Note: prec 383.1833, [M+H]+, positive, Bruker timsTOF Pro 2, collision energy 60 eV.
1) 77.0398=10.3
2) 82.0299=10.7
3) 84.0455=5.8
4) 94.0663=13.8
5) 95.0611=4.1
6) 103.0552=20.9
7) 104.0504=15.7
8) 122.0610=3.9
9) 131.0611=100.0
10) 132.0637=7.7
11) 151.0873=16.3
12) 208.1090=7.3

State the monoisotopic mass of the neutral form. 382.1753. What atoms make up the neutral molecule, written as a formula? C19H22N6O3. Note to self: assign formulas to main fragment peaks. 208.1090 C10H14N3O2+, 131.0611 C8H7N2+, 94.0663 C6H8N+, 82.0299 C4H4NO+, 77.0398 C6H5+. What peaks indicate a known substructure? 77.0398 = phenyl. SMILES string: Cn1c(N2CCC(NC(=O)Cn3ncc4ccccc43)C2)cc(=O)n(C)c1=O.
